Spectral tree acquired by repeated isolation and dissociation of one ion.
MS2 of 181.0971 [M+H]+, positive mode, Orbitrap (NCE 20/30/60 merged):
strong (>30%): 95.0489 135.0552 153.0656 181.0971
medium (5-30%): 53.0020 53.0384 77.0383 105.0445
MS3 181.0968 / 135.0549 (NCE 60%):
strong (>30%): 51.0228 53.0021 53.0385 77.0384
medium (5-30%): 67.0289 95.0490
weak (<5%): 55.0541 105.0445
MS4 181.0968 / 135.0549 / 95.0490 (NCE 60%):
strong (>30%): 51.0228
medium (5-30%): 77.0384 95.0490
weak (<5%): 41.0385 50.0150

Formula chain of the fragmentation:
C9H13N2O2+, minus C2H6O gives C7H7N2O+, minus CN2 gives C6H7O+
Formula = C9H12N2O2
Name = 3-cyclopropyl-1-ethyl-1H-pyrazole-5-carboxylic acid
Smiles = CCn1nc(C2CC2)cc1C(=O)O
